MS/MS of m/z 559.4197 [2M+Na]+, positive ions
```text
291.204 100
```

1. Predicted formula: C15H28N2O2
2. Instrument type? Bruker timsTOF Pro 2
3. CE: 20/40/60 eV combined
4. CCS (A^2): 239.6
